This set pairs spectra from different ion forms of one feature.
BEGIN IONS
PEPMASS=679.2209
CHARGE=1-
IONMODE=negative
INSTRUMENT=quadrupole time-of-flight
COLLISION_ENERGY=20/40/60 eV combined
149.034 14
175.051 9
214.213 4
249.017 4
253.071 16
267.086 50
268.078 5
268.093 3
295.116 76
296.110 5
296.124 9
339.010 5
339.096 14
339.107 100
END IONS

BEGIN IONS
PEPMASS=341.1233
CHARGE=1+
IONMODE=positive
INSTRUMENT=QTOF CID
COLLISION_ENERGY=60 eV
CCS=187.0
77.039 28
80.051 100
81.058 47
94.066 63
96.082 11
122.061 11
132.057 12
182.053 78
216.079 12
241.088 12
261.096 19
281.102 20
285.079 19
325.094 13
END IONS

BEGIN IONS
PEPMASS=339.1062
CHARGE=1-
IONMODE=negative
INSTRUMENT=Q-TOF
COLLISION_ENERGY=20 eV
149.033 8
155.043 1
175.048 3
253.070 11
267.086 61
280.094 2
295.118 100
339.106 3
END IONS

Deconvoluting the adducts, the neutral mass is 340.1141 from 679.2209 as [2M-H]-; 340.1160 from 341.1233 as [M+H]+; 340.1135 from 339.1062 as [M-H]-.
formula: C15H15F3N4O2
fragments: from the [2M-H]- precursor, 339.107 C15H14F3N4O2-, 253.071 C11H8F3N4-, 175.051 C9H7N2O2-
smiles: CC(C)c1nc(C=Cc2cc(C(F)(F)F)nn2C)ncc1C(=O)O
